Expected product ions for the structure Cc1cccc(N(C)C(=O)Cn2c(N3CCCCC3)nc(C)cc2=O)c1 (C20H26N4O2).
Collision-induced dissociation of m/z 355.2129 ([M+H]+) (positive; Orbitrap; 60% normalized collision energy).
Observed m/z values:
42.034 12
69.070 6
84.044 23
86.096 5
105.070 33
111.091 14
118.065 9
119.060 10
119.073 10
134.096 100
138.066 7
147.068 79
162.091 28
176.118 67
192.113 8
194.129 60
